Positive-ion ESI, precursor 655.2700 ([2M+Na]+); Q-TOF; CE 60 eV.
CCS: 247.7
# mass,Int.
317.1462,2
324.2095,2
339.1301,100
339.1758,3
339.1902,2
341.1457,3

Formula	C15H19F3N2O2
